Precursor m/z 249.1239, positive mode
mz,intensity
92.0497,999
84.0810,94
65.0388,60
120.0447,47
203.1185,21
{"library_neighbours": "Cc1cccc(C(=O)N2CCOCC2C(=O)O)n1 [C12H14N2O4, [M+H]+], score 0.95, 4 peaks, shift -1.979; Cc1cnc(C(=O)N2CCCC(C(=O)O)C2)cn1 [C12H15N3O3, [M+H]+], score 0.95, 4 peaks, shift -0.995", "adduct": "[M+H]+", "neutral_mass": "248.1161", "formula": "C13H16N2O3", "smiles": "Cc1cccc(C(=O)N2CCCCC2C(=O)O)n1", "instrument": "Bruker timsTOF Pro 2", "collision_energy": "40 eV", "ccs": "154.2"}
